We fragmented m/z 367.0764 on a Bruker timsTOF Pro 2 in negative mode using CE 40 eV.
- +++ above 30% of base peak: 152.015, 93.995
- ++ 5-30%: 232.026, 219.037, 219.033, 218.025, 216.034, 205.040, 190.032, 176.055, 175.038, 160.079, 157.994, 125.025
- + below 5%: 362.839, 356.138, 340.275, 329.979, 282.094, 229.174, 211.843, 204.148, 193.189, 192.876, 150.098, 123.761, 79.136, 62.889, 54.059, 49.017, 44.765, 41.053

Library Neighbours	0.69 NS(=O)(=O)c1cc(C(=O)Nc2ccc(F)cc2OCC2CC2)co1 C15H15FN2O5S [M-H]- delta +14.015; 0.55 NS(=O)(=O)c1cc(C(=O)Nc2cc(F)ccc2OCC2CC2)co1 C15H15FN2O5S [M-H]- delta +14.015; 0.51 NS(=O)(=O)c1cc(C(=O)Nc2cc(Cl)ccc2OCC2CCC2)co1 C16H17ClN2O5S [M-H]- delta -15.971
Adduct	[M-H]-
Formula	C16H17FN2O5S
Precursor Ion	C16H16FN2O5S-
Fragments	190.032 C10H5FNO2-; 152.015 C7H3FNO2-
Smiles	CNS(=O)(=O)c1cc(C(=O)Nc2cc(F)ccc2OCC2CC2)co1
